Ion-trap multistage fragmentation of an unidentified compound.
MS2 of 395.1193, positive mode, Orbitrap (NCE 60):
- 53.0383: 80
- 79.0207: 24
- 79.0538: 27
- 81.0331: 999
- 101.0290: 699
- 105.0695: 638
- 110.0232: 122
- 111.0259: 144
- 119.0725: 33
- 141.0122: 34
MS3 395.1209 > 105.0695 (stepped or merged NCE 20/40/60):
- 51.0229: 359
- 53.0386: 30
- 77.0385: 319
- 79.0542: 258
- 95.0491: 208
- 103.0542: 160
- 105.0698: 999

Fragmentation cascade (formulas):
C17H23N4O3S2+ -(C9H14N4O3S2)-> C8H9+
1. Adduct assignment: [M+H]+
2. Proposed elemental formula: C17H22N4O3S2
3. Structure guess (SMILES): Cn1cc(C(=O)NCCc2ccccc2)c(S(=O)(=O)N2CCSCC2)n1
4. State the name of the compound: 1-METHYL-N-(2-PHENYLETHYL)-3-(THIOMORPHOLINE-4-SULFONYL)-1H-PYRAZOLE-4-CARBOXAMIDE
